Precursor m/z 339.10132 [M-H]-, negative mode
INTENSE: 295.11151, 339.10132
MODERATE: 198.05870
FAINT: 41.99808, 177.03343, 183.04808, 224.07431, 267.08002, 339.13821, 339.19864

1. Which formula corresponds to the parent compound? C15H20N2O5S
2. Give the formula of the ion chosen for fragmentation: C15H19N2O5S-
3. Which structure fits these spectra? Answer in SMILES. CC(C)c1ccc(C(=O)O)cc1S(=O)(=O)N1CCNC(=O)CC1
4. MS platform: Orbitrap ID-X
5. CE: NCE 20%
